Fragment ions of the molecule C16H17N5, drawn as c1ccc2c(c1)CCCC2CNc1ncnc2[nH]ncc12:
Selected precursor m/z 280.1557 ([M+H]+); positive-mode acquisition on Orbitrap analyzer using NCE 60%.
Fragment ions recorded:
91.054   54 [C7H7+]; 103.054   6 [C8H7+]; 105.069   37 [C8H9+]; 115.054   12 [C9H7+]; 116.062   6 [C9H8+]; 117.070   100 [C9H9+]; 128.062   7 [C10H8+]; 129.069   6 [C10H9+]; 130.077   31 [C10H10+]; 136.061   20 [C5H6N5+]; 143.085   16 [C11H11+]; 145.101   60 [C11H13+]
